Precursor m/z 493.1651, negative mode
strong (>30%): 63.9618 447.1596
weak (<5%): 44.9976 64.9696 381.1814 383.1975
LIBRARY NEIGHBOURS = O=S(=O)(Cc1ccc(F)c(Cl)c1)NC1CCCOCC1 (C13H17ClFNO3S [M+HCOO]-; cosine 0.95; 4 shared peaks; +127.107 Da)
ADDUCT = [M+HCOO]-
CANDIDATE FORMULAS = C22H28N2O6S (+0.2 ppm), C15H34ClN4O5PS (-1.6 ppm), C14H31F2N6O2PS2 (+3.0 ppm), C19H35ClF2O3S2 (-3.4 ppm); 116 CHNOPSFCl formulas within 5 ppm
FORMULA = C22H28N2O6S
FRAGMENTS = 447.1596 C22H27N2O6S-; 381.1814 C22H25N2O4-; 63.9618 O2S-
NEUTRAL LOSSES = CH2O2 (formic acid from the adduct) to 447.1596
SMILES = CCOc1cc(C(=O)Nc2ccc(N3CCCS3(=O)=O)cc2)cc(OCC)c1OCC
INSTRUMENT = Orbitrap ID-X
COLLISION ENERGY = NCE 15%
